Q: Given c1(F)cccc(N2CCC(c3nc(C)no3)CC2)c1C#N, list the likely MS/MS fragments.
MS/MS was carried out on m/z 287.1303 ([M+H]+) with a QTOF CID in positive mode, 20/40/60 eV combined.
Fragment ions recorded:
124.057 52
148.057 5
149.052 12
174.072 28
175.071 5
184.057 7
185.064 45
186.071 58
199.068 6
200.075 7
201.083 24
203.098 87
229.079 23
231.093 10
287.131 100
